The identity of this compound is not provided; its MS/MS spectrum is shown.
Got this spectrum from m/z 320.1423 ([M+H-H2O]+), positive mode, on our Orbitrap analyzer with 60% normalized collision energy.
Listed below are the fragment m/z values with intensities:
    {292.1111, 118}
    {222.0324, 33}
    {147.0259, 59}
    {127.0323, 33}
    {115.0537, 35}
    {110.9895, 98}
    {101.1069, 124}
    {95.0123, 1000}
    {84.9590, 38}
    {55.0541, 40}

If [M+H-H2O]+ is correct, the neutral compound is 320.1423 + 17.0033 = 337.1456 Da.
There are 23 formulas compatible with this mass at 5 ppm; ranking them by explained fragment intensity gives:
C16H23N3O3S -1.3 ppm, 98%
C13H24FN3O4S -4.6 ppm, 90%
C15H25ClFNO4 -0.1 ppm, 78%
C13H21F2N3O5 +2.0 ppm, 76%
C14H25FNO5P +0.4 ppm, 75%
The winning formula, C16H23N3O3S, shows a -1.3 ppm deviation and RDBE 7.
Diagnostic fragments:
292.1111 C14H18N3O2S+, loss of ethylene (C2H4)
127.0323 C5H7N2S+, loss of C11H15NO2
115.0537 C9H7+, loss of C7H15N3O2S
110.9895 C5H3OS+, loss of C11H19N3O
101.1069 C5H13N2+, loss of C11H9NO2S
55.0541 C4H7+, loss of C12H15N3O2S
Identified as CCN1CCN(S(=O)(=O)c2ccc(N3CCCC3=O)cc2)CC1 (molecular formula C16H23N3O3S).
